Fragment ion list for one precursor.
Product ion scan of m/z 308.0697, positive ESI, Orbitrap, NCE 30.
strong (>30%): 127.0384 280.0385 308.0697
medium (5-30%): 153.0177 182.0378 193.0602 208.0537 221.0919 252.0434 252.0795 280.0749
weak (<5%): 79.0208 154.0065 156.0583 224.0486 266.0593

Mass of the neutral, [M+H]+ basis: 308.0697 - 1.0073 = 307.0624 Da
Within 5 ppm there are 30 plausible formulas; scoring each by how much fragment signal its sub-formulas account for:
C11H15F2N3OS2 -0.1 ppm, 80%
C13H13N3O4S -0.8 ppm, 100%
C10H11F2N3O6 +2.7 ppm, 64%
C8H16F3N3O2S2 -3.8 ppm, 88%
C10H14FN3O5S -4.5 ppm, 95%
Fragment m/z 252.0795 (C11H14N3O2S+) is derivable from C13H13N3O4S only; C10H14FN3O5S lacks the atoms for it.
Formula C13H13N3O4S matches the most product ion signal (-0.8 ppm, 9 rings plus double bonds).
Formulas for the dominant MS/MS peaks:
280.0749 C12H14N3O3S+, loss of carbon monoxide (CO)
280.0385 C11H10N3O4S+, loss of ethylene (C2H4)
182.0378 C7H8N3OS+, loss of C6H6O3
153.0177 C7H5O4+, loss of C6H9N3S
127.0384 C6H7O3+, loss of C7H7N3OS
Substructures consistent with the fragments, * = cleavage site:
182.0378 *C(=O)Nc1nnc(C2CCC2)s1
153.0177 *C(=O)c1cc(=O)c(OC)co1
127.0384 *c1cc(=O)c(OC)co1
Match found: C13H13N3O4S / COc1coc(C(=O)Nc2nnc(C3CCC3)s2)cc1=O
